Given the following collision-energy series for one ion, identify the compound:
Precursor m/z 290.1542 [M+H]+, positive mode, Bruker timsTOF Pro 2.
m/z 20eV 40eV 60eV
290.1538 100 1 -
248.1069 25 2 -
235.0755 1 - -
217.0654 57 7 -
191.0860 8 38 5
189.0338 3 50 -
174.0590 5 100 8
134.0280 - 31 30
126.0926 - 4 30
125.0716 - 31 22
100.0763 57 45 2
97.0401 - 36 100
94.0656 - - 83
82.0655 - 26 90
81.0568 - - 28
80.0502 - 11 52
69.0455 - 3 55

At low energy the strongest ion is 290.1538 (C12H24N3O3S+), but at high energy 97.0401 (C4H5N2O+) outgrows it.
- Fragmentation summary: 248.1069 C9H18N3O3S+; 217.0654 C8H13N2O3S+; 191.0860 C7H15N2O2S+; 189.0338 C6H9N2O3S+; 174.0590 C7H12NO2S+; 134.0280 C4H8NO2S+; 126.0926 C7H12NO+; 125.0716 C6H9N2O+
- Composition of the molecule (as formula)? C12H23N3O3S
- Canonical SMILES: CC(C)N(C)C(=O)N1CCC(N2CCCS2(=O)=O)C1
- Name: 3-(1,1-dioxo-1lambda6,2-thiazolidin-2-yl)-N-methyl-N-(propan-2-yl)pyrrolidine-1-carboxamide
